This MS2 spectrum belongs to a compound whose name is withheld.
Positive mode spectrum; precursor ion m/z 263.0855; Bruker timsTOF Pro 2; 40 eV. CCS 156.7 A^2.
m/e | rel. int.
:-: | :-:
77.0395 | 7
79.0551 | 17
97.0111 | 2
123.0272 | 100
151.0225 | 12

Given [M+H]+, one obtains M = 263.0855 - 1.0073 = 262.0782 Da.
Mass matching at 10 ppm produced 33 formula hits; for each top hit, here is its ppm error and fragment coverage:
C10H15FN2O3S -2.0 ppm, 100%
C13H14N2O2S +2.4 ppm, 100%
C11H19O3PS -3.9 ppm, 100%
C8H15ClN6S +5.6 ppm, 100%
Explained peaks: C13H14N2O2S ties C11H19O3PS. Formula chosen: C13H14N2O2S (+2.4 ppm, RDBE 8).
What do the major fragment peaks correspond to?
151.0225 C8H7OS+, loss of C5H8N2O
123.0272 C7H7S+, loss of C6H8N2O2
Fragments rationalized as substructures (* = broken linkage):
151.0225 *C(=O)c1sccc1C1CC1
123.0272 *c1sccc1C1CC1
This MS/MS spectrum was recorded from Cc1cc(CNC(=O)c2sccc2C2CC2)no1, which has the formula C13H14N2O2S.
